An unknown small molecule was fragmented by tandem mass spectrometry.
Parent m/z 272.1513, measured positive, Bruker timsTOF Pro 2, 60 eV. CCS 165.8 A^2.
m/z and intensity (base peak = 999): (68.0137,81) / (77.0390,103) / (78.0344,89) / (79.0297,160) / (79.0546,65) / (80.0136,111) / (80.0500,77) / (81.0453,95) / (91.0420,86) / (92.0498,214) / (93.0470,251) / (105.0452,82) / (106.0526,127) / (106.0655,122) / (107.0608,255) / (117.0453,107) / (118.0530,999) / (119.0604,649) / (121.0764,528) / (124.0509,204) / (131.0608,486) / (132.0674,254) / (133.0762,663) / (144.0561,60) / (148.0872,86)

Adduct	[M+H]+
Formula	C14H17N5O
Name	4-ethoxy-6-[3-(pyrazin-2-yl)pyrrolidin-1-yl]pyrimidine
Smiles	c1c(OCC)ncnc1N1CCC(c2cnccn2)C1
